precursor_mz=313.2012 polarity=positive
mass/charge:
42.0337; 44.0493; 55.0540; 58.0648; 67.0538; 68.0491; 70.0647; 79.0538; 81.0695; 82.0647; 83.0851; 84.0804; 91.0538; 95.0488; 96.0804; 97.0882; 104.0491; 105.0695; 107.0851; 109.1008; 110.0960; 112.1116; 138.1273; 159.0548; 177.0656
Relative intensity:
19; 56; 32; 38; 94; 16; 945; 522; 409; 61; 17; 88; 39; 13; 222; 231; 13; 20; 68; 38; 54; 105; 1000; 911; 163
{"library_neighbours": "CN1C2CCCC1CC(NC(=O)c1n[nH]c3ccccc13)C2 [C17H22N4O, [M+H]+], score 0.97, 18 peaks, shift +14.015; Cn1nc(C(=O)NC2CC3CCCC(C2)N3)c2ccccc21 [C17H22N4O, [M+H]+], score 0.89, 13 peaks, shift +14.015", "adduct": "[M+H]+", "formula": "C18H24N4O", "precursor_ion": "C18H25N4O+", "fragments": "159.0548 C9H7N2O+; 138.1273 C9H16N+; 70.0647 C4H8N+", "diagnostic_ions": "84.0804 = tetrahydropyridinium (piperidine type)", "rdbe": "9", "groups": "amide; tertiary amine; benzene ring; piperidine; pyrazole", "smiles": "CN1C2CCCC1CC(NC(=O)c1nn(C)c3ccccc13)C2", "name": "exo-Granisetron", "instrument": "Orbitrap ID-X", "collision_energy": "NCE 60"}
